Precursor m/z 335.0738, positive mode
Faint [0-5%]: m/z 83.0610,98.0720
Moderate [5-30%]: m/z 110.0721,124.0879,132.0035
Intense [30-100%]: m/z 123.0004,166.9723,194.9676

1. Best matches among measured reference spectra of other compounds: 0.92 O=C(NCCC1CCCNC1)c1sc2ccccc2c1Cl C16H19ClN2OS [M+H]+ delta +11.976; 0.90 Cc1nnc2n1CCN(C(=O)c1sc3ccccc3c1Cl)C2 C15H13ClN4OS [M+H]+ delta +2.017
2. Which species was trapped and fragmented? [M+H]+
3. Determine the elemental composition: C15H15ClN4OS
4. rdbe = 10
5. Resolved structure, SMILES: C(NC(=O)c1sc2ccccc2c1Cl)C(C)c1nncn1C
6. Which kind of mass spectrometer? Bruker timsTOF Pro 2
7. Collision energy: 60 eV
8. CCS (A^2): 177.2
